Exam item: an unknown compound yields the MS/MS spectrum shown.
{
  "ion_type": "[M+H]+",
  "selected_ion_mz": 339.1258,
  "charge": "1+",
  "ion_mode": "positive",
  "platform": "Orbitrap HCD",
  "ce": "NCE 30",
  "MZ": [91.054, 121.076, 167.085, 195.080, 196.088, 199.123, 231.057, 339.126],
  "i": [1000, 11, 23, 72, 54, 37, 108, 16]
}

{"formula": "C20H19ClN2O", "smiles": "Clc1ccc(OCc2ccccc2)c(CNCc2ccncc2)c1"}
